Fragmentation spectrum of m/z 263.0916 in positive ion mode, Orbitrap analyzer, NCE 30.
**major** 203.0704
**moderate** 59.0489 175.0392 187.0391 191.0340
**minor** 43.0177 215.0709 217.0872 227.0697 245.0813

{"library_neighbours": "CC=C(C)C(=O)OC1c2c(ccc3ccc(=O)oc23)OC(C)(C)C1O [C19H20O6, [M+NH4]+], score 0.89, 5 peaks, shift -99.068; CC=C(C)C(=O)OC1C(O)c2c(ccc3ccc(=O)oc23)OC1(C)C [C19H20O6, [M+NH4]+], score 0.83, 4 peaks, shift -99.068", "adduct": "[M+H]+", "formula": "C14H14O5", "smiles": "CC1(C)Oc2ccc3ccc(=O)oc3c2C(O)C1O", "name": "Khellactone", "main_family": "Apiaceae"}
